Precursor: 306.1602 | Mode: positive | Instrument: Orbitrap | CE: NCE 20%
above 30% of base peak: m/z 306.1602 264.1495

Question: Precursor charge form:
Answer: [M+H]+
Question: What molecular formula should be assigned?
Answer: C19H19N3O
Question: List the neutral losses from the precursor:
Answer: C2H2O (ketene) to 264.1495
Question: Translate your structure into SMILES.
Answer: CC(=O)Nc1nc2c(c(-c3ccccc3)c1C#N)CCCCC2
